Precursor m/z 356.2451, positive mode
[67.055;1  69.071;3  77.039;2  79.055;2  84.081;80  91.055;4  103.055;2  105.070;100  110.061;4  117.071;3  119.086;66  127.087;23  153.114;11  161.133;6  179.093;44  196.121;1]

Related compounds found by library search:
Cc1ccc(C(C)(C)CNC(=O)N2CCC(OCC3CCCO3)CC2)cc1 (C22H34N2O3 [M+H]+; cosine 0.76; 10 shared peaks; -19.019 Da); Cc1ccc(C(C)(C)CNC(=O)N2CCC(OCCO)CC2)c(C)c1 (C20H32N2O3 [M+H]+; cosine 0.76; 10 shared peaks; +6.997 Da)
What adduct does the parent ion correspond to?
[M+H]+
Empirical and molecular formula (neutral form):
C20H29N5O
Assign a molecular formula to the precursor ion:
C20H30N5O+
Formula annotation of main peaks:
179.093 C8H11N4O+; 161.133 C12H17+; 153.114 C7H13N4+; 127.087 C6H11N2O+; 110.061 C6H8NO+; 105.070 C8H9+; 91.055 C7H7+; 84.081 C5H10N+
Anyone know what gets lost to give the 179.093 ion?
C12H19N
Compound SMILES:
Cc1cccc(C(NC(=O)N2CCCC(n3cncn3)C2)C(C)(C)C)c1
Which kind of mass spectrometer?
Bruker timsTOF Pro 2
Which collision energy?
40 eV
CCS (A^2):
188.1
